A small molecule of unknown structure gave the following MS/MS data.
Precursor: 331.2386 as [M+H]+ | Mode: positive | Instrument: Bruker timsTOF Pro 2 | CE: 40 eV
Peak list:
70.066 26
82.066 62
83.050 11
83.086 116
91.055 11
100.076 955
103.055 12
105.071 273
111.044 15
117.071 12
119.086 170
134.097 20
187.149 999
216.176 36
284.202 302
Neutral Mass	330.2307
Precursor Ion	C20H31N2O2+
Fragments	284.202 C19H26NO+; 216.176 C15H22N+; 187.149 C14H19+; 119.086 C9H11+; 105.071 C8H9+; 100.076 C5H10NO+; 83.086 C6H11+; 82.066 C5H8N+
Formula	C20H30N2O2
Rdbe	7
Groups	amide; primary amine; benzene ring
Smiles	C1CCCC(c2ccc(CCNC(=O)C3(N)CCOCC3)cc2)C1
